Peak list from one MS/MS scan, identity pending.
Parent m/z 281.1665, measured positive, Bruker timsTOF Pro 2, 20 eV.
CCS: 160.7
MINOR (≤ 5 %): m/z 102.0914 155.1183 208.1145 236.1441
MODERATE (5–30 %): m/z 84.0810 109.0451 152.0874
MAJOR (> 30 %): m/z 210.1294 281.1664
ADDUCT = [M+H]+
PRECURSOR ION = C15H22FN2O2+
FORMULA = C15H21FN2O2
GROUPS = amide; primary amine; benzene ring; piperidine; aryl fluoride
SMILES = CC(N)C(=O)N1CCC(OCc2ccccc2F)CC1
